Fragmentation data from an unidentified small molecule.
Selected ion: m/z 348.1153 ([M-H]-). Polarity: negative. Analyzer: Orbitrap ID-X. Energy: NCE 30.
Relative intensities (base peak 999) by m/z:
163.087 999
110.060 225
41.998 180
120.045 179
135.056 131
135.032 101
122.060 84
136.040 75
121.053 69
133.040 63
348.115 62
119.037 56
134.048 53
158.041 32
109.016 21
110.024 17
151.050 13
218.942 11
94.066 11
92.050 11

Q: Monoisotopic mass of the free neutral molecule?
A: 349.1238
Q: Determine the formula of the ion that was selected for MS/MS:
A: C17H16F2N3O3-
Q: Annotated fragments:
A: 163.087 C9H11N2O-; 136.040 C7H6NO2-; 135.056 C7H7N2O-; 135.032 C7H5NO2-; 122.060 C7H8NO-; 120.045 C7H6NO-; 110.060 C6H8NO-; 41.998 CNO-
Q: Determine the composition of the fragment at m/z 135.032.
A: C7H5NO2-
Q: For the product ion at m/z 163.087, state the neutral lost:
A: C8H5F2NO2
Q: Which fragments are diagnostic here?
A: 41.998 = cyanate
Q: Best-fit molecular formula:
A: C17H17F2N3O3
Q: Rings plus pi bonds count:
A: 10
Q: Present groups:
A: amide, benzene ring
Q: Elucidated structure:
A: CC(C(=O)Nc1cccc(OC(F)F)c1)n1nc2c(cc1=O)CCC2
